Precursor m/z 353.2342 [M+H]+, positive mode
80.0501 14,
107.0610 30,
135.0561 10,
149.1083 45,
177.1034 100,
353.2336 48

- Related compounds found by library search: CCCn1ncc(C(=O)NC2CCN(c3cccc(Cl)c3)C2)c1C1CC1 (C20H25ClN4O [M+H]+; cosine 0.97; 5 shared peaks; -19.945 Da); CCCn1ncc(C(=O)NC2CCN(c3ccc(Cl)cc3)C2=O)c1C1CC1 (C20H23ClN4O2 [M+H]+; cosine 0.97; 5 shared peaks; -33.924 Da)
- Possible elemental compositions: C18H37FOS2 (-0.2 ppm), C21H28N4O (+1.7 ppm), C11H26F2N10O (+2.9 ppm), C20H32O5 (+5.5 ppm), C17H34ClFN2O2 (-6.7 ppm); 27 CHNOPSFCl formulas within 10 ppm
- What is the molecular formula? C21H28N4O
- Major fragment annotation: 177.1034 C10H13N2O+; 149.1083 C9H13N2+; 135.0561 C7H7N2O+; 107.0610 C6H7N2+; 80.0501 C5H6N+
- Top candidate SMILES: CCCn1ncc(C(=O)NCC2CCN(c3ccccc3)C2)c1C1CC1
- Which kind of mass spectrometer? Bruker timsTOF Pro 2
- CE: 20/40/60 eV combined
- Collision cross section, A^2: 190.3
